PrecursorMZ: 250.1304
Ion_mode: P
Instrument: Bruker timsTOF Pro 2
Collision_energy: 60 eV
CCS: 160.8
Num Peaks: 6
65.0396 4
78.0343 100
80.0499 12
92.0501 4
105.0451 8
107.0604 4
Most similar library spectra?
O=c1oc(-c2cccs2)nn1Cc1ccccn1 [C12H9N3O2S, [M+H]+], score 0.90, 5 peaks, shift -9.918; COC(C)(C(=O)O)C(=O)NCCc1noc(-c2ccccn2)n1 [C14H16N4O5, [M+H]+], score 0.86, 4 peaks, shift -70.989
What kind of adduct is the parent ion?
[M+H]+
Formula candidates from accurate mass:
C11H15N5O2 (+2.2 ppm), C11H23NOS2 (+4.1 ppm), C9H20N3O3P (-4.4 ppm), C6H16ClN9 (+5.6 ppm), C6H15F4N5O (+7.4 ppm); 8 CHNOPSFCl formulas within 10 ppm
What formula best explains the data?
C11H15N5O2
Peak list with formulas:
80.0499 C5H6N+, 78.0343 C5H4N+, 65.0396 C5H5+
Unsaturation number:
7
Can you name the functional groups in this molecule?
alcohol; pyridine
Suggested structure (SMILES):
CCOCC(O)Cn1nnnc1-c1ccccn1
